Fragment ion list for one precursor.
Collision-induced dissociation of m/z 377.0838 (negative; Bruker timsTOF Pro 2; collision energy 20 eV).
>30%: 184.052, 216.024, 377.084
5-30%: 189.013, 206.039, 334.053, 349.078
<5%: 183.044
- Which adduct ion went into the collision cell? [M-H]-
- Molecular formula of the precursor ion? C18H13N6O2S-
- Neutral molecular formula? C18H14N6O2S
- Rings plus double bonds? 15
- Identify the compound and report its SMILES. COc1cccc(-c2nsc(NC(=O)c3ccccc3-n3ccnn3)n2)c1
